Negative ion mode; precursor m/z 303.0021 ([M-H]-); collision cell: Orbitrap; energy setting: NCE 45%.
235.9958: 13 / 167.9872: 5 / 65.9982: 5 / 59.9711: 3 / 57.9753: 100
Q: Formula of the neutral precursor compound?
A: C12H8N4O2S2
Q: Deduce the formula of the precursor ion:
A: C12H7N4O2S2-
Q: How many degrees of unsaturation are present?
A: 11
Q: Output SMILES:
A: N#CC1C(=O)Nc2[nH]c(=S)[nH]c(=O)c2C1c1cccs1
